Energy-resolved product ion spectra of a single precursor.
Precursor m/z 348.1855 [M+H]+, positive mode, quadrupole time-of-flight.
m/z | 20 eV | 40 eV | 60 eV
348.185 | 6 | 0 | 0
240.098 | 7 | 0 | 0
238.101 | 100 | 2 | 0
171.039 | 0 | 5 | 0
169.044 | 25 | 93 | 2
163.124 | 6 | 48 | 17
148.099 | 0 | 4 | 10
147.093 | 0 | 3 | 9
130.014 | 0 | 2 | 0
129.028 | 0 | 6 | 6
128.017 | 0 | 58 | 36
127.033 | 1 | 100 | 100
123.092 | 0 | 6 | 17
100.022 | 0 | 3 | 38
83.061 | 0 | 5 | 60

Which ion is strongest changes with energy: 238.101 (C11H16N3OS+) at the low end, 127.033 (C5H7N2S+) at the high end.
What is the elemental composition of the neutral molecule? C17H25N5OS
SMILES: CC(=O)N(C)c1nc(CN2CCCC2c2c(C)nn(C)c2C)cs1
